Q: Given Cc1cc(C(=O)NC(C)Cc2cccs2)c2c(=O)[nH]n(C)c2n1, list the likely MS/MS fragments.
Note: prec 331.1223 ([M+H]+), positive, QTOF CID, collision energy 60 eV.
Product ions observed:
97.0109 = 1000 "C5H5S+"
134.0715 = 202 "C7H8N3+"
107.0607 = 201
106.0526 = 132
162.0662 = 116 "C8H8N3O+"
105.0452 = 95
189.0771 = 72 "C9H9N4O+"
91.0543 = 69
125.0418 = 58 "C7H9S+"
99.0066 = 45
133.0637 = 30
80.0494 = 30
81.0701 = 30
110.0191 = 30 "C6H6S+"
174.0539 = 28
93.0447 = 26
CCS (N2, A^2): 176.7
